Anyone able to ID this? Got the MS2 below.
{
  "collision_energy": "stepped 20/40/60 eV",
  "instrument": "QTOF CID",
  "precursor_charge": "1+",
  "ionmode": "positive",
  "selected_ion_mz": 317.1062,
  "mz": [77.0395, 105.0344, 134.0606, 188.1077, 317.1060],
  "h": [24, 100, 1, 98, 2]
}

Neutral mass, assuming [M+H]+: 317.1062 - 1.0073 = 316.0989 Da.
Mass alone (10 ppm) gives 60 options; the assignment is C17H17ClN2O2, error +3.4 ppm, RDBE 10.
Here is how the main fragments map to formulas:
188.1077 C12H14NO+, loss of C5H4ClNO
105.0344 C7H5O+, loss of C10H13ClN2O; benzoyl
77.0395 C6H5+, loss of C11H13ClN2O2; phenyl
The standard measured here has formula C17H17ClN2O2 and structure O=C(c1ccccc1)N1CCCC(Oc2ccc(Cl)cn2)C1.
